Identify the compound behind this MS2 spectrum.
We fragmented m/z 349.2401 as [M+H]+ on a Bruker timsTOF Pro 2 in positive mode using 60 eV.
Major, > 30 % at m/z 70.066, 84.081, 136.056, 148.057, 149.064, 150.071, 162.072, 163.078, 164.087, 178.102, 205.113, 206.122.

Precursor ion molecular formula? C19H30FN4O+. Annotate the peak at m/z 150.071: C9H9FN+. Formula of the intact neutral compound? C19H29FN4O. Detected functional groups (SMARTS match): amide, secondary amine, tertiary amine, aniline nitrogen, benzene ring, piperazine, pyrrolidine. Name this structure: N-{1-[2-(4-ethylpiperazin-1-yl)-5-fluorophenyl]ethyl}pyrrolidine-2-carboxamide. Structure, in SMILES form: CCN1CCN(c2ccc(F)cc2C(C)NC(=O)C2CCCN2)CC1.
